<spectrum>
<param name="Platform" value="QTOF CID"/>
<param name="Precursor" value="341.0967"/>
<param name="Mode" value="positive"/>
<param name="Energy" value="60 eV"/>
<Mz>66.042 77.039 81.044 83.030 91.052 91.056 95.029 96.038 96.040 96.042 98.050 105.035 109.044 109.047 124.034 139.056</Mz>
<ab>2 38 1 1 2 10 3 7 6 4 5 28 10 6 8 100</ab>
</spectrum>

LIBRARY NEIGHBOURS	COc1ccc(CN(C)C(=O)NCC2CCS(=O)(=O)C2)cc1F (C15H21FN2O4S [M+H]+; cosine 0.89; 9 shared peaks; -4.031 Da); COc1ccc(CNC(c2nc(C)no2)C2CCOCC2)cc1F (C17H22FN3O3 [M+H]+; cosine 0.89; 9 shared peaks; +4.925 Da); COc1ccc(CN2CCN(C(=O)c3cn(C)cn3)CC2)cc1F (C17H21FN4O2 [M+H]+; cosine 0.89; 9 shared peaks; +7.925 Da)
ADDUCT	[M+H]+
CANDIDATE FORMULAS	C15H17FN2O4S (+0.3 ppm), C13H19F2O6P (+2.0 ppm), C11H13FN8O2S (+8.2 ppm); 94 CHNOPSFCl formulas within 10 ppm
FORMULA	C15H17FN2O4S
PRECURSOR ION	C15H18FN2O4S+
DIAGNOSTIC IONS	77.039 = phenyl
SMILES	COc1ccc(CS(=O)C(C)C(=O)Nc2cc(C)no2)cc1F
